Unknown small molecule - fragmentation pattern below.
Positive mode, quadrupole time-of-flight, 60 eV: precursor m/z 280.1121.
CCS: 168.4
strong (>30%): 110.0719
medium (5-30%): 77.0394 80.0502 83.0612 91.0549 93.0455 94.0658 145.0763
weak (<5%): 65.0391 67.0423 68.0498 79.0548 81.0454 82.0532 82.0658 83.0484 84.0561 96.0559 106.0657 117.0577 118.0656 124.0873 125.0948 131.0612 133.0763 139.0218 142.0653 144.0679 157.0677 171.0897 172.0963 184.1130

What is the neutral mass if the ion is [M+H]+? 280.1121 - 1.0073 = 279.1048 Da.
Of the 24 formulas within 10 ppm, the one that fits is C13H17N3O2S (+2.4 ppm, RDBE 7).
Major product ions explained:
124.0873 C6H10N3+, loss of C7H8O2S
110.0719 C5H8N3+, loss of C8H10O2S
94.0658 C6H8N+, loss of C7H10N2O2S
93.0455 C5H5N2+, loss of C8H13NO2S
91.0549 C7H7+, loss of C6H11N3O2S
80.0502 C5H6N+, loss of C8H12N2O2S
77.0394 C6H5+, loss of C7H13N3O2S; phenyl
The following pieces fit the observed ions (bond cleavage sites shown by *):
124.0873 *Nc1cc(C(C)C)n[nH]1
91.0549 *c1ccc(C)cc1
77.0394 *c1ccc(*)cc1
Annotation: Cc1ccc(S(=O)(=O)Nc2cc(C(C)C)n[nH]2)cc1, C13H17N3O2S
